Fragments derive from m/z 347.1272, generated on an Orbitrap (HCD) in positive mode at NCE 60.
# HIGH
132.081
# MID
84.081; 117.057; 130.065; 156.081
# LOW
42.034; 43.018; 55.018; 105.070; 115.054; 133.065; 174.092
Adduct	[M+H]+
Formula	C17H19ClN4O2
Smiles	CC(=O)N1CCC(NC(=O)CCn2cc(Cl)cn2)c2ccccc21
